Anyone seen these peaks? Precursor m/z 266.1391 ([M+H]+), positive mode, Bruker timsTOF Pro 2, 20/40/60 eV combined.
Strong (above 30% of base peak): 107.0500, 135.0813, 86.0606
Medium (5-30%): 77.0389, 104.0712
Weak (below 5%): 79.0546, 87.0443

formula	C14H19NO4
smiles	CCOc1ccc(CC(=O)NCCCC(=O)O)cc1
